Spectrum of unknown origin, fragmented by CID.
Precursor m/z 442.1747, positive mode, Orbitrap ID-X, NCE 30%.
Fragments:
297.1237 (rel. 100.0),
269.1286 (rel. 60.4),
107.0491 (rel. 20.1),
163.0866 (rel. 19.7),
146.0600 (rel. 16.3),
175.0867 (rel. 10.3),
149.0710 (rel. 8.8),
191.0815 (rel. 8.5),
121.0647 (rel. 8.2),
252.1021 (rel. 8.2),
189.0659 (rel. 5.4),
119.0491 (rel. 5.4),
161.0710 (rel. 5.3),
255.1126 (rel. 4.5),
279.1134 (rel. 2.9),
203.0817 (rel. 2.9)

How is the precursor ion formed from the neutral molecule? [M+H]+
Provide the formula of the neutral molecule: C26H23N3O4
Elucidated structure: COc1ccc(C=NNC(=O)COc2ccccc2)cc1COc1cccc2cccnc12
